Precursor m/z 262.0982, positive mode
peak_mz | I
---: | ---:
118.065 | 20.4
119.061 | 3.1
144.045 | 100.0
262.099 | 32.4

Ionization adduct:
[M+H]+
Monoisotopic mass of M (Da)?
261.0902
Formulas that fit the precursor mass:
C13H12FN3O2 (-1.7 ppm), C16H11N3O (+2.7 ppm), C7H18Cl2FN5 (-5.4 ppm), C7H17ClFN3O4 (+6.7 ppm); 19 CHNOPSFCl formulas within 10 ppm
Neutral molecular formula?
C16H11N3O
Formula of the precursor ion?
C16H12N3O+
Molecular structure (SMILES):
c1cc(NC(=O)c2c[nH]c3ccccc23)ccc1C#N
Instrument:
Bruker timsTOF Pro 2
Collision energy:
20 eV
CCS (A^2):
165.8
